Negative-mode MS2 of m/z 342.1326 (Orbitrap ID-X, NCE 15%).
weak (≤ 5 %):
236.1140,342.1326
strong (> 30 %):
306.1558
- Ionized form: [M+Cl]-
- MONOISOTOPIC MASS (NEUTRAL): 307.1644
- Elemental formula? C14H21N5O3
- 2D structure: CCCC(=O)NCC(=O)Nc1cnc(N2CCOCC2)nc1
